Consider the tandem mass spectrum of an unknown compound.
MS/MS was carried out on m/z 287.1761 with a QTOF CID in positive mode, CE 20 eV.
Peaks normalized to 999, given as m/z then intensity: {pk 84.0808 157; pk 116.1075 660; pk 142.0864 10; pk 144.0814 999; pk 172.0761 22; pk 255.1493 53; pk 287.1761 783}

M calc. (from [M+H]+): 287.1761 - 1.0073 = 286.1688 Da
16 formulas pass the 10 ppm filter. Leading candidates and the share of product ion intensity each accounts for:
C14H23FN2O3 -1.6 ppm, 46%
C8H24FN6O2P +2.0 ppm, 99%
C17H22N2O2 +2.4 ppm, 100%
C7H20F2N8O2 +3.8 ppm, 99%
C10H19FN8O +7.8 ppm, 47%
Note: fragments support C17H22N2O2 best. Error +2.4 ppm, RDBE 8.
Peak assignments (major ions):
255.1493 C16H19N2O+, loss of methanol (CH4O)
144.0814 C10H10N+, loss of C7H13NO2
116.1075 C6H14NO+, loss of C11H9NO
84.0808 C5H10N+, loss of C12H13NO2; tetrahydropyridinium (piperidine type)
Compound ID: 1-(3-methoxypiperidin-1-yl)-2-(1-methyl-1H-indol-3-yl)ethan-1-one; molecular formula C17H22N2O2; SMILES COC1CCCN(C(=O)Cc2cn(C)c3ccccc23)C1
Chiral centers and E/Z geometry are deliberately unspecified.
